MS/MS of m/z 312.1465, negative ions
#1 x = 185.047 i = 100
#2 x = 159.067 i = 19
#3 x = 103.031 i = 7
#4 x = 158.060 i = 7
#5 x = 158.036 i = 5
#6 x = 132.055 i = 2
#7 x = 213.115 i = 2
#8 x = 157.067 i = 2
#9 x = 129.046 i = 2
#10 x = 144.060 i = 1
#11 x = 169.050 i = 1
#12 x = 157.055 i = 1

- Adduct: [M-H]-
- Give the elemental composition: C16H19N5O2
- Identify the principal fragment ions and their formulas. 185.047 C9H5N4O-; 159.067 C8H7N4-
- From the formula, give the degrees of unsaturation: 10
- Substructures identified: amide; pyridine; pyrazole
- State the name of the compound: N-ethyl-N-(2-methylprop-2-en-1-yl)-N'-[3-(pyridin-2-yl)-1H-pyrazol-4-yl]ethanediamide
- Suggested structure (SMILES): O=C(C(=O)Nc1c[nH]nc1-c1ccccn1)N(CC)CC(=C)C
- Instrument: Bruker timsTOF Pro 2
- Collision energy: 40 eV
- CCS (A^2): 177.6
